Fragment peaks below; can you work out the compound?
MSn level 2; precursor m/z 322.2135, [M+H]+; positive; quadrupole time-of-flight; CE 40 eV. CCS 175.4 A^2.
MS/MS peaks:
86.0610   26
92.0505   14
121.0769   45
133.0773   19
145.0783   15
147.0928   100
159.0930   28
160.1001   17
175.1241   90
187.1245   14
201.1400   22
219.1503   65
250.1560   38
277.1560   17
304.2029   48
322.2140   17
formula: C17H27N3O3
smiles: Cc1ccnc(N2CC(COCC(=O)N(C)C)OC(C)(C)C2)c1
